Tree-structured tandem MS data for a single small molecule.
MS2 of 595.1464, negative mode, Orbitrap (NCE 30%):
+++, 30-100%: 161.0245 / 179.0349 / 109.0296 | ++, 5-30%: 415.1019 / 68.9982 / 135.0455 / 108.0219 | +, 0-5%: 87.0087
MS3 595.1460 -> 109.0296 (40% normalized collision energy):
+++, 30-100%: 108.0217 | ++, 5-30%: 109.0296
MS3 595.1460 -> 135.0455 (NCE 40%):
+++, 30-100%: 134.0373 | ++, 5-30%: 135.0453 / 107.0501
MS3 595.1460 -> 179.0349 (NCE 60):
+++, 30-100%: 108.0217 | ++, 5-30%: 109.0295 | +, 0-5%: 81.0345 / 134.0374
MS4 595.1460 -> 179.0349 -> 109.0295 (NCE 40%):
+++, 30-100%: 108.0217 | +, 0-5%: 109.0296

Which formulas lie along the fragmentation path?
C30H27O13- -(C24H22O11)-> C6H5O2-
C30H27O13- -(C22H20O11)-> C8H7O2-
C30H27O13- -(C21H20O9)-> C9H7O4- -(C3H2O2)-> C6H5O2-
How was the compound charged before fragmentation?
[M-H]-
Empirical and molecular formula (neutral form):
C30H28O13
Predicted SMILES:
O=C1C=CC(O)(C=CC(=O)OCC2OC(Oc3ccc(O)cc3)C(O)C(OC(=O)C=CC3(O)C=CC(=O)C=C3)C2O)C=C1
